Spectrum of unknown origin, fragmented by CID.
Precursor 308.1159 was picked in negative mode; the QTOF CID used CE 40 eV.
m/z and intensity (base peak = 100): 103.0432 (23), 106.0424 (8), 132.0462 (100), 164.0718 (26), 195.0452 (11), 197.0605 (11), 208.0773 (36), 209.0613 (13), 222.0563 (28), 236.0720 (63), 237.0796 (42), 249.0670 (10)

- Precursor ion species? [M-H]-
- Give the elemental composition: C16H15N5O2
- Which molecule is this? 4-methoxy-2-methyl-N-[3-(1H-1,2,3,4-tetrazol-5-yl)phenyl]benzamide
- Please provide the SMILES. COc1ccc(C(=O)Nc2cccc(-c3nnn[nH]3)c2)c(C)c1
